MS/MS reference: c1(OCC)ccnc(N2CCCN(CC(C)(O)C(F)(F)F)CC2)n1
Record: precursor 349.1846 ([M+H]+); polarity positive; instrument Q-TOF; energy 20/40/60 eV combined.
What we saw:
[349.1862, 100] [180.1144, 37] [152.0831, 35] [184.0956, 28] [124.0517, 24] [182.0800, 8] [95.0247, 6] [168.1144, 5] [178.0988, 4] [140.0829, 3] [82.0296, 3] [156.0644, 3] [150.0673, 3] [138.0535, 3] [138.0673, 2]
CCS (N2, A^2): 170.8
